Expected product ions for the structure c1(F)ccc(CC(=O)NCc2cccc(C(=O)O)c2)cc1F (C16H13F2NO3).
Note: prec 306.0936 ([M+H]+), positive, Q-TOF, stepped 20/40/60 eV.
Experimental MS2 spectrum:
| m/z | rel. int. | ion |
|---|---|---|
| 288.0834 | 100 | C16H12F2NO2+ |
| 135.0445 | 74 | C8H7O2+ |
| 77.0386 | 20 | C6H5+ |
| 127.0355 | 14 | C7H5F2+ |
| 217.0828 | 10 |  |
| 107.0494 | 10 | C7H7O+ |
| 79.0543 | 10 | C6H7+ |
| 89.0387 | 6 | C7H5+ |
| 134.0605 | 5 | C8H8NO+ |
| 196.0688 | 4 |  |
| 106.0654 | 4 | C7H8N+ |
| 91.0547 | 4 | C7H7+ |
Collision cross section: 171.6
